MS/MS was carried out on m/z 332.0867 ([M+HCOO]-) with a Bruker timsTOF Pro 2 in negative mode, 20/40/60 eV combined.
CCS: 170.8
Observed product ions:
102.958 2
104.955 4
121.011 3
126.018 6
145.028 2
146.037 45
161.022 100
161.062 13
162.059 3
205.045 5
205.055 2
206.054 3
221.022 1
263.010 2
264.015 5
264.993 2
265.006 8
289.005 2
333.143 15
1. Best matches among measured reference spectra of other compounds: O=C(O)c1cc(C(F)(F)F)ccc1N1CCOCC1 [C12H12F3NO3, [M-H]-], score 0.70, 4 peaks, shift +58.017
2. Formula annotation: C12H12F3N3O2
3. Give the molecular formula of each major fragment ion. 161.022 C7H4F3O-
4. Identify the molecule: 1-(4H-1,2,4-triazol-4-yl)-3-[3-(trifluoromethyl)phenoxy]propan-2-ol
5. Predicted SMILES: c1(C(F)(F)F)cccc(OCC(O)Cn2cnnc2)c1
